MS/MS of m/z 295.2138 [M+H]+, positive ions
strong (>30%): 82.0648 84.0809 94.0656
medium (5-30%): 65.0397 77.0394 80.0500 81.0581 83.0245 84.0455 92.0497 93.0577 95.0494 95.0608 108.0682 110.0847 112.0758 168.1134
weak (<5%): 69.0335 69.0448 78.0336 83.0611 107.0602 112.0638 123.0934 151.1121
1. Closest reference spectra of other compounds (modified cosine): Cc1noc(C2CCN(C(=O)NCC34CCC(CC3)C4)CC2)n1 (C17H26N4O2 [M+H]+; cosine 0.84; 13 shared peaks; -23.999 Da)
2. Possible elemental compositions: C12H27FN4O3 (-0.7 ppm), C8H26N10S (+0.9 ppm), C14H31ClN2O2 (-3.0 ppm), C15H26N4O2 (+3.2 ppm); 10 CHNOPSFCl formulas within 10 ppm
3. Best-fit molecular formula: C15H26N4O2
4. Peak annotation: 168.1134 C8H14N3O+, 95.0608 C5H7N2+, 94.0656 C6H8N+, 93.0577 C6H7N+, 92.0497 C6H6N+, 84.0809 C5H10N+, 82.0648 C5H8N+, 80.0500 C5H6N+
5. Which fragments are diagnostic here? 84.0809 = tetrahydropyridinium (piperidine type)
6. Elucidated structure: c1(C2CCN(C(=O)NCC(CC)CC)CC2)nc(C)no1
7. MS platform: Bruker timsTOF Pro 2
8. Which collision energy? 60 eV
9. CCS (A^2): 171.6
